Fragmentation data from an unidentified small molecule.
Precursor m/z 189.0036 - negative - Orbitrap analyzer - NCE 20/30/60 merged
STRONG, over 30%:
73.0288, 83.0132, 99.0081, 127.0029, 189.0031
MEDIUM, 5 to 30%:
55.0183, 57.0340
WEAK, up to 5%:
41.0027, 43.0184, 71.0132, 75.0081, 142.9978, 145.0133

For [M-H]- the neutral molecule weighs 189.0036 + 1.0073 = 190.0109.
Mass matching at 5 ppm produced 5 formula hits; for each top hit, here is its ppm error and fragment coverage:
C7H5ClF2N2 -0.3 ppm, 0%
C4H8F2O4S -1.4 ppm, 79%
C6H6O7 -2.5 ppm, 100%
C5HF3N4O +3.3 ppm, 0%
C7H7FO3S +4.6 ppm, 61%
Preferred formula C6H6O7 -- -2.5 ppm, RDBE 4, strongest fragment support.
With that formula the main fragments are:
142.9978 C5H3O5-, loss of formic acid (or H2O + CO) (CH2O2)
127.0029 C5H3O4-, loss of CH2O3
99.0081 C4H3O3-, loss of C2H2O4
83.0132 C4H3O2-, loss of C2H2O5
75.0081 C2H3O3-, loss of C4H2O4
73.0288 C3H5O2-, loss of C3O5
57.0340 C3H5O-, loss of C3O6
55.0183 C3H3O-, loss of C3H2O6
41.0027 C2HO-, loss of C4H4O6
Cleavage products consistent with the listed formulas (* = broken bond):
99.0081 *C1OC(=O)CC1(*)O
So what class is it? Organic acids and derivatives > Carboxylic acids and derivatives
Output: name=Garcinia lactone; formula=C6H6O7; smiles=O=C1CC(O)(C(=O)O)C(C(=O)O)O1
